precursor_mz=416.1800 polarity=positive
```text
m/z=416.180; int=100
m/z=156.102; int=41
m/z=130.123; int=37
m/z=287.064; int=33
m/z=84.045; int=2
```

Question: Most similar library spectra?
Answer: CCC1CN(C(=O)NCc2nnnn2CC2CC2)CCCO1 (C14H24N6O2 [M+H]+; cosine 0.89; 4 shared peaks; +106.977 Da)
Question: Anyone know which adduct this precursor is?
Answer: [M+H]+
Question: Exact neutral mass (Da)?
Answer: 415.1719
Question: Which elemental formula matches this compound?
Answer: C19H24F3N3O4
Question: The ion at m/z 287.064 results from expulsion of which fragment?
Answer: C7H15NO
Question: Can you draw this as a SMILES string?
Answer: O1C(C)CN(C(=O)NC2CCN(c3cccc(OC(F)(F)F)c3)C2=O)CC1CC
Question: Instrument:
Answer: Bruker timsTOF Pro 2
Question: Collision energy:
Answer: 20 eV
Question: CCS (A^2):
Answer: 204.2
